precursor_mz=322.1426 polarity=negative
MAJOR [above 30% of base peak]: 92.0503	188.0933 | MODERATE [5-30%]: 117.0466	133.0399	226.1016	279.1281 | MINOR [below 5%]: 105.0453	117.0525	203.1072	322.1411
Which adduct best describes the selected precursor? [M-H]-
So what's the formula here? C16H17N7O
Fragment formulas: 188.0933 C9H10N5-; 133.0399 C7H5N2O-; 117.0466 C7H5N2-; 105.0453 C6H5N2-; 92.0503 C6H6N-
Calc. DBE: 12
Tentative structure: CC(NC(=O)NCc1ccncc1)c1nnnn1-c1ccccc1
Which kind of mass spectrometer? Bruker timsTOF Pro 2
Collision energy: stepped 20/40/60 eV
CCS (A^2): 180.6
